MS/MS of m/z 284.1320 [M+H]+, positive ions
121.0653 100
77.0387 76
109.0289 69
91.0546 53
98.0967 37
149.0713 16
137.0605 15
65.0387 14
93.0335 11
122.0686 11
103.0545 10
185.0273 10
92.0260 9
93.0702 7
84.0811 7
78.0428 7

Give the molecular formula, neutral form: C14H21NO3S. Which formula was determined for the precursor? C14H22NO3S+. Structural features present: sulfonamide, benzene ring, piperidine. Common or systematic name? 1-(4-ethoxybenzenesulfonyl)-4-methylpiperidine. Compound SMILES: CCOc1ccc(S(=O)(=O)N2CCC(C)CC2)cc1. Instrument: Bruker timsTOF Pro 2. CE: 40 eV. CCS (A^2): 164.2.
